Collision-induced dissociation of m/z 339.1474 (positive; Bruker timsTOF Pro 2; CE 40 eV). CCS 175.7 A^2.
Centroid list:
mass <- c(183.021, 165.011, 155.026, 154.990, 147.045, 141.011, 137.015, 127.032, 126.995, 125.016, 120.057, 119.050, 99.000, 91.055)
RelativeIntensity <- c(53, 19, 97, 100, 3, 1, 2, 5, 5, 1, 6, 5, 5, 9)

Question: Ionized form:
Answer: [M+H]+
Question: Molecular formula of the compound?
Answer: C17H23ClN2O3
Question: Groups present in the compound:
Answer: amide, tertiary amine, benzene ring, morpholine, pyrrolidine, aryl chloride
Question: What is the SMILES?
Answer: CCOc1cc(Cl)ccc1C(=O)N1CCC(N2CCOCC2)C1
Question: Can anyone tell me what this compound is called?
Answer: 4-[1-(4-chloro-2-ethoxybenzoyl)pyrrolidin-3-yl]morpholine
